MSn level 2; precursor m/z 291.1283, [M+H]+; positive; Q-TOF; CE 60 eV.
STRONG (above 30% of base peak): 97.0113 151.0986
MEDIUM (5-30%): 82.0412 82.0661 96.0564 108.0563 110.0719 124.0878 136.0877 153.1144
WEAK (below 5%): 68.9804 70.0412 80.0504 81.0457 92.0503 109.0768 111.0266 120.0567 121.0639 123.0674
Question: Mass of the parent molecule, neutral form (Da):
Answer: 290.1201
Question: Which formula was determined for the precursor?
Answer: C14H19N4OS+
Question: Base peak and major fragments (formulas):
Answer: 153.1144 C7H13N4+, 151.0986 C7H11N4+, 136.0877 C7H10N3+, 110.0719 C5H8N3+, 108.0563 C5H6N3+, 97.0113 C5H5S+, 96.0564 C4H6N3+, 82.0661 C5H8N+
Question: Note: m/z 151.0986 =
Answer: C7H11N4+
Question: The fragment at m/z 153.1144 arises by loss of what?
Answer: C7H6OS
Question: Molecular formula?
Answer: C14H18N4OS
Question: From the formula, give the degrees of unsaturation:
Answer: 8
Question: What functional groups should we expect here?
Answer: amide, piperidine, thiophene
Question: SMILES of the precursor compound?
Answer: C(CC(=O)N1CCC(c2nnc[nH]2)CC1)c1cccs1
